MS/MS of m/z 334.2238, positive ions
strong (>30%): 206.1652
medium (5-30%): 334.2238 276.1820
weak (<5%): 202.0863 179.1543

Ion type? [M+H]+. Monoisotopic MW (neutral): 333.2165. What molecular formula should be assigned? C17H27N5O2. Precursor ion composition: C17H28N5O2+. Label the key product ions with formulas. 276.1820 C14H22N5O+; 206.1652 C12H20N3+; 179.1543 C11H19N2+. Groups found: methoxy; tertiary amine; nitrile. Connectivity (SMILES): COC(C)c1noc(CN2CCCN(C3CCC(C#N)C3)CC2)n1. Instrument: Orbitrap ID-X. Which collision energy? NCE 20.
